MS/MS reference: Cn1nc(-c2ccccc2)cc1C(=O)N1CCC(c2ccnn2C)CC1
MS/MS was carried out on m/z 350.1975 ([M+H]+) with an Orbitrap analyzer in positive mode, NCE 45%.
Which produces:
{192.113, 5} C10H14N3O+ | {185.071, 100} C11H9N2O+ | {164.082, 4} C8H10N3O+ | {157.076, 3} C10H9N2+ | {149.107, 4} C9H13N2+ | {121.076, 2} C7H9N2+ | {116.049, 8} C8H6N+ | {95.060, 5} C5H7N2+
